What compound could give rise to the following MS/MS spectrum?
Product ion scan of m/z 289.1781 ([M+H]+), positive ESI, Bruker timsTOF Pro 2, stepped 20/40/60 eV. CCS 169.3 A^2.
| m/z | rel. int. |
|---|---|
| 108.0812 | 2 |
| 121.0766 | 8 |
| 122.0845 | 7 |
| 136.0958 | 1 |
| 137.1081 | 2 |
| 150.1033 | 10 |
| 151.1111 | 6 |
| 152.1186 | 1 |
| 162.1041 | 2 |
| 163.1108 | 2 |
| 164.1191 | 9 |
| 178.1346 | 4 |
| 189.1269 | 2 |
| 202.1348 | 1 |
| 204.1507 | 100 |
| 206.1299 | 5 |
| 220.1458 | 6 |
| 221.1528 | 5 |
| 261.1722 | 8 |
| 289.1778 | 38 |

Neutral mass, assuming [M+H]+: 289.1781 - 1.0073 = 288.1708 Da.
15 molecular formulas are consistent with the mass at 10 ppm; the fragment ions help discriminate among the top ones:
C11H21FN6O2 -0.6 ppm, 92%
C14H20N6O +3.3 ppm, 98%
C9H20F4N6 +7.9 ppm, 66%
Best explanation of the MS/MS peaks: C14H20N6O (+3.3 ppm, RDBE 8).
Can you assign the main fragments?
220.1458 C12H18N3O+, loss of C2H3N3
206.1299 C11H16N3O+, loss of C3H5N3
204.1507 C12H18N3+, loss of C2H3N3O
178.1346 C10H16N3+, loss of C4H5N3O
164.1191 C9H14N3+, loss of C5H7N3O
150.1033 C8H12N3+, loss of C6H9N3O
122.0845 C7H10N2+, loss of C7H11N4O
121.0766 C7H9N2+, loss of C7H12N4O
Structure: CCc1nc(C)cc(N2CCC(O)(Cn3ccnn3)C2)n1 (C14H20N6O).
Spatial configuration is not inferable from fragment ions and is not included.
